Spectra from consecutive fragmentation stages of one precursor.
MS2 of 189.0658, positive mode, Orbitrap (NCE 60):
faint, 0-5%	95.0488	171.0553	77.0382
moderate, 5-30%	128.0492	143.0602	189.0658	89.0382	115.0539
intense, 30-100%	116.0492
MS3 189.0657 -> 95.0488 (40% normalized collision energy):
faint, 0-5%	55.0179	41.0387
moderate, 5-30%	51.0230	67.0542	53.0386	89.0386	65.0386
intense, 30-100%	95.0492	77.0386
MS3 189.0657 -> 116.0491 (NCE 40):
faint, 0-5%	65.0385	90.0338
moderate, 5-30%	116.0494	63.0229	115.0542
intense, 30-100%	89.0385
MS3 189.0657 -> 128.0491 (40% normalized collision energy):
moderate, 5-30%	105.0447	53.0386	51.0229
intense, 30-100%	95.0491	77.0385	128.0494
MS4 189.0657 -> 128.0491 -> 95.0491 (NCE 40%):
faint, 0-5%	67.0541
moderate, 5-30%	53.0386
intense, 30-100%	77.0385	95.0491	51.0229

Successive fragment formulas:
C10H9N2O2+ -(CH3NO2)-> C9H6N+
adduct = [M+H]+
formula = C10H8N2O2
class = Organoheterocyclic compounds > Azoles
smiles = O=C(O)c1cnc(-c2ccccc2)[nH]1
